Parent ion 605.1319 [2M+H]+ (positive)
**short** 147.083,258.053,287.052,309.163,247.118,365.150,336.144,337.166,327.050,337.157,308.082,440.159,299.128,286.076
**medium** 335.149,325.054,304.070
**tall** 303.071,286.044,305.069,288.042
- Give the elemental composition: C13H13ClF2N2O2
- What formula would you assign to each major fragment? 286.044 C13H11ClF2NO2+
- Structure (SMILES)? Cc1ccc(C(=O)N2CC(F)CC2C(N)=O)c(F)c1Cl
- Name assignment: (2S,4R)-1-(3-chloro-2-fluoro-4-methylbenzoyl)-4-fluoropyrrolidine-2-carboxamide
- Instrument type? Bruker timsTOF Pro 2
- Collision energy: 20 eV
- Collision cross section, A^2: 237.0
